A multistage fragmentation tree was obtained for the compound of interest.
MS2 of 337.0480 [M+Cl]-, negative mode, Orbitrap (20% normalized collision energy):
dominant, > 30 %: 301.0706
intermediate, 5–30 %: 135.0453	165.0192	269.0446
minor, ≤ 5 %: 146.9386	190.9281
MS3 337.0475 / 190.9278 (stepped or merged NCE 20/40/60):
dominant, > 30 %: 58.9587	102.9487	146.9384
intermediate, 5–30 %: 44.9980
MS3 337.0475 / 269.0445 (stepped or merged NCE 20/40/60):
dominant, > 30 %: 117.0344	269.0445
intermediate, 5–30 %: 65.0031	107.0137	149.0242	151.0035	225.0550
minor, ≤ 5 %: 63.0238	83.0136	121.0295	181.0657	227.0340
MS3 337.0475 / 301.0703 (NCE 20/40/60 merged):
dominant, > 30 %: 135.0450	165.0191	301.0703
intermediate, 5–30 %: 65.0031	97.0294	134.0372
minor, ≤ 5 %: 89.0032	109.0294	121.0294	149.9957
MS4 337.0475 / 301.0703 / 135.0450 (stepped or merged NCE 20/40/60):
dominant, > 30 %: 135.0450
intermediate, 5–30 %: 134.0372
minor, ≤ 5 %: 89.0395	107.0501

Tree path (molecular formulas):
C16H14ClO6-, minus CH5ClO gives C15H9O5-
C16H14ClO6-, minus ClH gives C16H13O6-, minus C8H6O4 gives C8H7O2-
Q: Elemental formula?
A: C16H14O6
Q: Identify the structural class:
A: O-methylated flavonoids
Q: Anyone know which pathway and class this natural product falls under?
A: Shikimates and Phenylpropanoids > Flavonoids > Flavanones
Q: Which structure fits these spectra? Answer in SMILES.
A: COc1cc(O)c2c(c1)OC(c1cc(O)cc(O)c1)CC2=O
Q: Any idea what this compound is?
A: Blumeatin
